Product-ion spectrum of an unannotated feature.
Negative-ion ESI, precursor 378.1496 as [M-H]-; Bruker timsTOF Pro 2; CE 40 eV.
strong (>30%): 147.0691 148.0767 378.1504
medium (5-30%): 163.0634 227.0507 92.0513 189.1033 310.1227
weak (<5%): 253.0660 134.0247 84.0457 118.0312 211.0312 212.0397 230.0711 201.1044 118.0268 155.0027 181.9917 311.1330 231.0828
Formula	C18H25N3O4S
Smiles	CCC(=O)Nc1ccc(S(=O)(=O)NC2CCN(C(=O)C3CC3)CC2)cc1
Name	N-{4-[(1-cyclopropanecarbonylpiperidin-4-yl)sulfamoyl]phenyl}propanamide
